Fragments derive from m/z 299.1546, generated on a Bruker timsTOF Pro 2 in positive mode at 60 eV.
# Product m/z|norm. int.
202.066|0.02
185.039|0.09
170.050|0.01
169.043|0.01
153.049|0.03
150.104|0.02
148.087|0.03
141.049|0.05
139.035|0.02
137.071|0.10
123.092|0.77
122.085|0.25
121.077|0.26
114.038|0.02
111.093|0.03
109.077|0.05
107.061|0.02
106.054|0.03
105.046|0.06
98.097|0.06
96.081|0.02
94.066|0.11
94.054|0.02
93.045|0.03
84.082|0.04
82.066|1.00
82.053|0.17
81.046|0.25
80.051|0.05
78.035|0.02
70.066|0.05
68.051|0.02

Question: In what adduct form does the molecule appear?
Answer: [M+H]+
Question: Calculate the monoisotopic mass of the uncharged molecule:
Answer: 298.1463
Question: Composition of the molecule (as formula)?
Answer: C13H22N4O2S
Question: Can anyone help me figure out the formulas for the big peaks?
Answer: 185.039 C7H9N2O2S+, 123.092 C7H11N2+, 122.085 C7H10N2+, 121.077 C7H9N2+, 94.066 C6H8N+, 82.066 C5H8N+, 82.053 C4H6N2+, 81.046 C4H5N2+
Question: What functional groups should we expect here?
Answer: secondary amine; sulfonamide; pyrrolidine; imidazole
Question: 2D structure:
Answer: CNCC1CCCN1S(=O)(=O)c1cn2c(n1)CCCC2
